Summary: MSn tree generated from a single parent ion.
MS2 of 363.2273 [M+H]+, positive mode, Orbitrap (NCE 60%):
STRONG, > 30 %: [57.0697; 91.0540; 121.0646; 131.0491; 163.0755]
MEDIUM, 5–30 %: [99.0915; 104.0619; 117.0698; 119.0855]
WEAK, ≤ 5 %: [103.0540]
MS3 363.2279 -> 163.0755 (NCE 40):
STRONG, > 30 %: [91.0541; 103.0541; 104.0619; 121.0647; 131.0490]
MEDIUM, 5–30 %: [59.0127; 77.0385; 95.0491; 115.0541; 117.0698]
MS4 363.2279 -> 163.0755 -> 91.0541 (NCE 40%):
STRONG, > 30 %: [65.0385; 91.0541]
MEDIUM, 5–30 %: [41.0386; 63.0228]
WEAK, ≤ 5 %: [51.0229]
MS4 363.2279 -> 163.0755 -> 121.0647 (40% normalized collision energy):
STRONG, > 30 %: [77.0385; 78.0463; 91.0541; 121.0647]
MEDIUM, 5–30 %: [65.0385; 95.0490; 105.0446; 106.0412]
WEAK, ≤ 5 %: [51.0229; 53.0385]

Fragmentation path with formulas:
C20H31N2O4+ -(C10H20N2O2)-> C10H11O2+ -(C3H4O2)-> C7H7+
C20H31N2O4+ -(C10H20N2O2)-> C10H11O2+ -(C2H2O)-> C8H9O+
MolecularFormula: C20H30N2O4
Tentative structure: COC(=O)Cc1ccc(CN2CCN(C(=O)OC(C)(C)C)C(C)C2)cc1
